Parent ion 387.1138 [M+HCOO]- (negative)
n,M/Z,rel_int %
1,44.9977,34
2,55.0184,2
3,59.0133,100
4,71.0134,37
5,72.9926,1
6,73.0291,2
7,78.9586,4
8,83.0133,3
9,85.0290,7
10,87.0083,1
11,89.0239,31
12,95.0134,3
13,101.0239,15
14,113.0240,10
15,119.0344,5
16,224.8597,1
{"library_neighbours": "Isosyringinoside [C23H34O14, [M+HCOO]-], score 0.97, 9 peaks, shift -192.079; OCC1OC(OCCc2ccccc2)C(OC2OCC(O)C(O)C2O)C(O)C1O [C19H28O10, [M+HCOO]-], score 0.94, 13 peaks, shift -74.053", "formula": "C12H22O11", "fragments": "101.0239 C4H5O3-, 89.0239 C3H5O3-, 71.0134 C3H3O2-, 59.0133 C2H3O2-, 44.9977 CHO2-", "class": "Organic oxygen compounds > Organooxygen compounds > Carbohydrates and carbohydrate conjugates", "smiles": "OCC1OC(OC2OC(CO)C(O)C(O)C2O)C(O)C(O)C1O", "name": "trehalose", "reported_from": "Caenorhabditis elegans, Streptomyces coelicolor, Streptomyces albidoflavus and 4 more", "instrument": "Orbitrap ID-X", "collision_energy": "NCE 60%"}
